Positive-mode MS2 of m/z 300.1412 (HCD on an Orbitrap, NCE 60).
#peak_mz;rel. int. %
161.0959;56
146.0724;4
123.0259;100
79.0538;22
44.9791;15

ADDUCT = [M+H-H2O]+
FORMULA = C18H23NO2S
SMILES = CC(C)(C)c1ccc(C(=O)NCCC(O)c2cccs2)cc1
